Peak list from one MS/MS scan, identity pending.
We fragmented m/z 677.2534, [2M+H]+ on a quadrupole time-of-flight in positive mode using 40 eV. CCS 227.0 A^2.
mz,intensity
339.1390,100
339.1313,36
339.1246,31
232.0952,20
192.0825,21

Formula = C17H17F3N2O2
Smiles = Cc1cc[nH]c1C(=O)N1CC(O)CC1c1ccccc1C(F)(F)F
Name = 1-(3-methyl-1H-pyrrole-2-carbonyl)-5-[2-(trifluoromethyl)phenyl]pyrrolidin-3-ol
